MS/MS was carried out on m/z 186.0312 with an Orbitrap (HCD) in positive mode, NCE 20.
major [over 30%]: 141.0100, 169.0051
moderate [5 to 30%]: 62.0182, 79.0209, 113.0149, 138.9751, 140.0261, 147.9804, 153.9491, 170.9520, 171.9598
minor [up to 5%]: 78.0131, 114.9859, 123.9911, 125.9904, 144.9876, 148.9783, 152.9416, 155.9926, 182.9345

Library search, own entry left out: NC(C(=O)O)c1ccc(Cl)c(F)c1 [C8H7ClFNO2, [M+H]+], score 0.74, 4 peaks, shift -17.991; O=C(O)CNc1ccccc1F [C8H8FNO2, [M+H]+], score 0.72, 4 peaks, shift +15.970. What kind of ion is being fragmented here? [M+H]+. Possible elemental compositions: C6H4FN3O3 (+1.4 ppm), C3H9Cl2N5 (+2.3 ppm), C8H8ClNO2 (-2.3 ppm), C4H6F3N3S (+2.5 ppm); 5 CHNOPSFCl formulas within 5 ppm. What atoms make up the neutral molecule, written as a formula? C8H8ClNO2.
